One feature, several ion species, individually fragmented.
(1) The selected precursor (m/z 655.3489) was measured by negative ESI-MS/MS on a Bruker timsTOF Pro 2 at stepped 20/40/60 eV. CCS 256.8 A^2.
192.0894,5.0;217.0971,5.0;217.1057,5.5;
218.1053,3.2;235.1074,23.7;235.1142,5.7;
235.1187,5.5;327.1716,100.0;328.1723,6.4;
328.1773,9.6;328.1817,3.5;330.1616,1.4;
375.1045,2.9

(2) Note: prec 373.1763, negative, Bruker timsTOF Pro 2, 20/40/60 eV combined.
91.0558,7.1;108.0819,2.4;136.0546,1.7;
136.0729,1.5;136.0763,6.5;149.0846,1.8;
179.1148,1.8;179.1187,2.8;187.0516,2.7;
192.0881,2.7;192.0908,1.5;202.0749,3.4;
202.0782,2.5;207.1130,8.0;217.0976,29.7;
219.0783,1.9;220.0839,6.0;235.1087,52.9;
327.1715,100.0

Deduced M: 328.1781 from 655.3489 as [2M-H]-, 328.1781 from 373.1763 as [M+HCOO]-.
FORMULA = C19H24N2O3
FRAGMENTS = from the [M+HCOO]- precursor, 327.1715 C19H23N2O3-; 235.1087 C12H15N2O3-; 217.0976 C12H13N2O2-; 207.1130 C11H15N2O2-; 91.0558 C7H7-
SMILES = C(c1ccccc1)C(O)CN(C)C(=O)c1cc(O)nc(C(C)C)c1
NAME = 2-hydroxy-N-(2-hydroxy-3-phenylpropyl)-N-methyl-6-(propan-2-yl)pyridine-4-carboxamide
